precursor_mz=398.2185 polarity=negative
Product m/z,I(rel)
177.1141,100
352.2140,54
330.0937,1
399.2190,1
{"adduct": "[M+HCOO]-", "candidate_formulas": "C15H27F4N5 (+0.1 ppm), C20H27N5O (-3.6 ppm), C20H32FNOS (+4.1 ppm); 22 CHNOPSFCl formulas within 10 ppm", "formula": "C20H27N5O", "precursor_ion": "C21H28N5O3-", "fragments": "352.2140 C20H26N5O-, 177.1141 C9H13N4-", "neutral_losses": "CH2O2 (formic acid from the adduct) to 352.2140", "smiles": "CC(CCc1ccccc1)NC(=O)N1CCC(Nc2cccnn2)CC1", "instrument": "Bruker timsTOF Pro 2", "collision_energy": "20 eV", "ccs": "201.5"}
